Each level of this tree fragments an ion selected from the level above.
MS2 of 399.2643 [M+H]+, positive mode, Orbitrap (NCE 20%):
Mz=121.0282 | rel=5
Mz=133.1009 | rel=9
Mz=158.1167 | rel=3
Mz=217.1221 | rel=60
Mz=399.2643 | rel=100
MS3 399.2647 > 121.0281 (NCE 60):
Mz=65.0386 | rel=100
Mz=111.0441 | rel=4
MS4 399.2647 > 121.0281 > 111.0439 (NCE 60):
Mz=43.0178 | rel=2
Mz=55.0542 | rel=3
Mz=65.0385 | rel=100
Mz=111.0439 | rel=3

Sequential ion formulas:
C24H35N2O3+ -(C17H30N2O)-> C7H5O2+
Write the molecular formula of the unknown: C24H34N2O3
Name: rac-(3aR,6aS)-1-[4-(cyclohexylmethoxy)benzoyl]-hexahydrospiro[furo[3,4-b]pyrrole-3,4'-piperidine]
Candidate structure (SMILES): O=C(c1ccc(OCC2CCCCC2)cc1)N1CC2(CCNCC2)C2COCC21
